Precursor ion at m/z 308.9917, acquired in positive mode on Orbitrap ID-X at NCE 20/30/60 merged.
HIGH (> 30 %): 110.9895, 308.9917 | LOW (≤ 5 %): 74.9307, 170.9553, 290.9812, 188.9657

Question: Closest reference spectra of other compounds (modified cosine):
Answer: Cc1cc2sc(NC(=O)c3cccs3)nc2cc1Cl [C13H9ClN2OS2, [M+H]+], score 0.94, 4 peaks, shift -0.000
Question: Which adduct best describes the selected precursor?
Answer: [M+H]+
Question: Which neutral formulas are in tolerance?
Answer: C13H9ClN2OS2 (-0.2 ppm), C8H6F2N4O3S2 (-1.7 ppm), C8H4ClF3N6S (-4.7 ppm); 38 CHNOPSFCl formulas within 5 ppm
Question: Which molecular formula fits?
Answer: C13H9ClN2OS2
Question: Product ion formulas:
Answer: 110.9895 C5H3OS+
Question: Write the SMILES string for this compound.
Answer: Cc1cc(Cl)cc2sc(NC(=O)c3cccs3)nc12
